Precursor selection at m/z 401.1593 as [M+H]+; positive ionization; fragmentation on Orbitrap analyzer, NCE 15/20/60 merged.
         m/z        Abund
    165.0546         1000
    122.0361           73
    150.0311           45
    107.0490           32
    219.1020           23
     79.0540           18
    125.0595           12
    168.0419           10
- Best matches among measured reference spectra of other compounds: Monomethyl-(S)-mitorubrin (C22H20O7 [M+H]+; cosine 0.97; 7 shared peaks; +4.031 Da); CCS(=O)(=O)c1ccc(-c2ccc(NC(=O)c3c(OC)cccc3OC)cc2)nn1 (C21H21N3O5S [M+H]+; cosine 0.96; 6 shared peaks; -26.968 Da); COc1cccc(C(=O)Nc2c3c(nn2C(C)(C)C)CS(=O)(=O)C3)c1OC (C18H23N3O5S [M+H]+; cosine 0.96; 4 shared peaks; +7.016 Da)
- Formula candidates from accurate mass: C22H24O7 (-0.4 ppm), C16H33O5PS2 (+3.3 ppm), C11H17F5N10O (+3.3 ppm), C23H20N4O3 (-3.8 ppm), C12H26Cl2N8O3 (+3.8 ppm); 66 CHNOPSFCl formulas within 5 ppm
- what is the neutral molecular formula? C22H24O7
- Assign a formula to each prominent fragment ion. 165.0546 C9H9O3+, 150.0311 C8H6O3+, 122.0361 C7H6O2+, 107.0490 C7H7O+
- In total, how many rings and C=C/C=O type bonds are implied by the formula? 11
- Top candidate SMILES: CC=CC1=CC2=C(CO1)C(=O)C(C)(OC(=O)c1c(C)cc(O)cc1OC)C(O)C2
- Identify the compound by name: Kasanosin C
